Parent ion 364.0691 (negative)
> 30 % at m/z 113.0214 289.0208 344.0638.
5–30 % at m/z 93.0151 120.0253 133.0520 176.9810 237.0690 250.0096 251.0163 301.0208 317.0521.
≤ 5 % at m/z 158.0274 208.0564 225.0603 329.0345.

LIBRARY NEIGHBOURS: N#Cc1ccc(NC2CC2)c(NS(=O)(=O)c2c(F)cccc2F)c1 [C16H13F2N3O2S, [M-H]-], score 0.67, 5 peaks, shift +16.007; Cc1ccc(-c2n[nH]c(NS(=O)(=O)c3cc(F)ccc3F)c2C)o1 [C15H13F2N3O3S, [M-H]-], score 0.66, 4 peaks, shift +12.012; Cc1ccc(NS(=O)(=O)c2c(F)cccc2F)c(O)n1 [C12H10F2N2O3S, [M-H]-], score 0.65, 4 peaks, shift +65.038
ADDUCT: [M-H]-
CANDIDATE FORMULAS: C15H13F2N5O2S (+1.6 ppm), C12H12ClN9O3 (+3.3 ppm), C19H18Cl2FNO (+3.9 ppm); 123 CHNOPSFCl formulas within 10 ppm
FORMULA: C15H13F2N5O2S
PRECURSOR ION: C15H12F2N5O2S-
FRAGMENTS: 344.0638 C15H11FN5O2S-, 113.0214 C6H3F2-, 93.0151 C6H2F-
NEUTRAL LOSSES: FH (hydrogen fluoride) to 344.0638
RDBE: 11
SMILES: Cc1ccc(-n2nc(C)cc2NS(=O)(=O)c2ccc(F)cc2F)nn1
NAME: 2,4-difluoro-N-[3-methyl-1-(6-methylpyridazin-3-yl)-1H-pyrazol-5-yl]benzene-1-sulfonamide
INSTRUMENT: Bruker timsTOF Pro 2
COLLISION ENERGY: 40 eV
CCS: 181.2
